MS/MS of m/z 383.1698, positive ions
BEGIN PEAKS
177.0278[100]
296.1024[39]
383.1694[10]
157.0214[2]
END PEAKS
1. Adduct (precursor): [M+H]+
2. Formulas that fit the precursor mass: C18H21F3N4O2 (+2.3 ppm), C10H20F2N10O4 (-3.1 ppm), C21H28F2S2 (+6.5 ppm), C18H33Cl2O2P (+7.9 ppm), C9H25ClF2N8O4 (-7.9 ppm); 96 CHNOPSFCl formulas within 10 ppm
3. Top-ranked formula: C18H21F3N4O2
4. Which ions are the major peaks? 296.1024 C14H13F3N3O+; 177.0278 C6H4F3N2O+
5. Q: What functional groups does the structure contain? amide, tertiary amine, benzene ring, morpholine, pyrazole, trifluoromethyl
6. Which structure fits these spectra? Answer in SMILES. C(CNC(=O)c1cnn(CC(F)(F)F)c1)(c1ccccc1)N1CCOCC1
7. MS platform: Bruker timsTOF Pro 2
8. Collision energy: stepped 20/40/60 eV
9. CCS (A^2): 188.7
